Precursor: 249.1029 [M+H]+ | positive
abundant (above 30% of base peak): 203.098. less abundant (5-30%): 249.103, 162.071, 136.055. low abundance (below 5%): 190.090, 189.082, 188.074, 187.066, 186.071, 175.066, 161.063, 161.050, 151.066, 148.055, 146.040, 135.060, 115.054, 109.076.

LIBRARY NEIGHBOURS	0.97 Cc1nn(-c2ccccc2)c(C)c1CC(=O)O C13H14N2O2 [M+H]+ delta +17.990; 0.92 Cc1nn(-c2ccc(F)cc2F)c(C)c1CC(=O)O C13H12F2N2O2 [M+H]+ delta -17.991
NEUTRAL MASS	248.0961
FORMULA	C13H13FN2O2
FRAGMENTS	203.098 C12H12FN2+
SMILES	Cc1nn(-c2ccc(F)cc2)c(C)c1CC(=O)O
INSTRUMENT	Orbitrap ID-X
COLLISION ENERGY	NCE 45%
